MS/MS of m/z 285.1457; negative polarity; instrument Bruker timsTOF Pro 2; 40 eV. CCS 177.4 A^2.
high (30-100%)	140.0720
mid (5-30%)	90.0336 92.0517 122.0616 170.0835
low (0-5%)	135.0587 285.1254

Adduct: [M-H]-
Formula: C13H22N2O5
Fragments: 170.0835 C8H12NO3-; 140.0720 C7H10NO2-; 135.0587 C7H7N2O-; 122.0616 C7H8NO-; 92.0517 C6H6N-
Smiles: COCC1(C(=O)O)CCCN1CC(=O)N1CCOCC1
